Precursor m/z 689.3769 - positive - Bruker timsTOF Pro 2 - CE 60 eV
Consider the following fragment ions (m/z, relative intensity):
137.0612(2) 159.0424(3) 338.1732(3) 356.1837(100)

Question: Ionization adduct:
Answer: [2M+Na]+
Question: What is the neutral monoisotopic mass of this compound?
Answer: 333.1940
Question: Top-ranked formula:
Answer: C19H27NO4
Question: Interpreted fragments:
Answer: 356.1837 C19H27NNaO4+; 159.0424 C8H8NaO2+
Question: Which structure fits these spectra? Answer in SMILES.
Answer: COc1cc(CN(C(=O)CC2CCCCC2O)C2CC2)ccc1O
Question: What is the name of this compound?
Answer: N-cyclopropyl-N-[(4-hydroxy-3-methoxyphenyl)methyl]-2-[(1S,2R)-2-hydroxycyclohexyl]acetamide
